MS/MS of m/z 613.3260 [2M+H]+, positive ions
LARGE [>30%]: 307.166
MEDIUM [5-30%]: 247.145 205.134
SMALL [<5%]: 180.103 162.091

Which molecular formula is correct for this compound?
C16H22N2O4
What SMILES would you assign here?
CC(C)(C)c1ccc(C(=O)N2CCOCC2CC(=O)O)nc1
Which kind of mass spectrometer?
Bruker timsTOF Pro 2
Which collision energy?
stepped 20/40/60 eV
CCS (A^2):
241.1
